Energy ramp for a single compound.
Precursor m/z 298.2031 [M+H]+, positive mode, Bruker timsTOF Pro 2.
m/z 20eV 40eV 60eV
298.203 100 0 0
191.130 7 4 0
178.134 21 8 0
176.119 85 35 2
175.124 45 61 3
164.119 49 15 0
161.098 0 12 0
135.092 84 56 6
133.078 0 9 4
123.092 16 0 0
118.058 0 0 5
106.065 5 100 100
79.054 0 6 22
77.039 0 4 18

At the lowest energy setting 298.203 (C17H24N5+) is the base peak; at the highest, 106.065 (C7H8N+) is.
fragments: 178.134 C10H16N3+, 176.119 C10H14N3+, 175.124 C11H15N2+, 164.119 C9H14N3+, 135.092 C8H11N2+, 123.092 C7H11N2+, 106.065 C7H8N+, 77.039 C6H5+
formula: C17H23N5
smiles: Cc1cccnc1CN1CCCC1c1ccc(N(C)C)nn1
name: N,N-dimethyl-6-{1-[(3-methylpyridin-2-yl)methyl]pyrrolidin-2-yl}pyridazin-3-amine
